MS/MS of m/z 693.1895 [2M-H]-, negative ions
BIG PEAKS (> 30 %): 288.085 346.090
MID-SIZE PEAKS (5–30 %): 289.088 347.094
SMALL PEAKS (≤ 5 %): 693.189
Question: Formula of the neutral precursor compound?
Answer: C15H16F3NO5
Question: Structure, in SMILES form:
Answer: CC1(C(F)(F)F)CN(C(=O)c2ccc(OCC(=O)O)cc2)CCO1
Question: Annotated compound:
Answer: 2-{4-[2-methyl-2-(trifluoromethyl)morpholine-4-carbonyl]phenoxy}acetic acid
Question: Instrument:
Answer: Bruker timsTOF Pro 2
Question: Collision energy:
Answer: stepped 20/40/60 eV
Question: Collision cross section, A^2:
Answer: 240.5
